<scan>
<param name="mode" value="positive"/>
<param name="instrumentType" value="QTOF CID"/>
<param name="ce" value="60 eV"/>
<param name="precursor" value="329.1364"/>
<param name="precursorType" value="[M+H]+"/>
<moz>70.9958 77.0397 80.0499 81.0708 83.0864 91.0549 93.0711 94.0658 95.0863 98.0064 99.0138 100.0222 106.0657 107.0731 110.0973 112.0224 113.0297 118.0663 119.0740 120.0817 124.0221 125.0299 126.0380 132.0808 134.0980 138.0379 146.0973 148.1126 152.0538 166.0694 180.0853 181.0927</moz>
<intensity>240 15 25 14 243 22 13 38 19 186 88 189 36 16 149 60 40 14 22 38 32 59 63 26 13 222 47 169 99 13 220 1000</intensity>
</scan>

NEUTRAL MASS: 328.1279
FRAGMENTS: 181.0927 C10H15NS+, 180.0853 C10H14NS+, 152.0538 C8H10NS+, 138.0379 C7H8NS+, 100.0222 C4H6NS+, 99.0138 C4H5NS+, 98.0064 C4H4NS+, 83.0864 C6H11+
FORMULA: C15H24N2O2S2
SMILES: S(=O)(CC(=O)NCCC)Cc1csc(C2CCCCC2)n1
NAME: 2-[(2-cyclohexyl-1,3-thiazol-4-yl)methanesulfinyl]-N-propylacetamide
